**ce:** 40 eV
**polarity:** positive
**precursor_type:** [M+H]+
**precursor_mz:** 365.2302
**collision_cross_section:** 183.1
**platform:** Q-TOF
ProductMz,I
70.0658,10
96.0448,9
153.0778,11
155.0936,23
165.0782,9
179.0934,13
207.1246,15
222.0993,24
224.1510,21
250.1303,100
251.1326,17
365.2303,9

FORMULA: C17H28N6O3
SMILES: CN(Cc1cc(=O)[nH]c(N)n1)C1CCN(C(=O)NCC2CCCCO2)C1
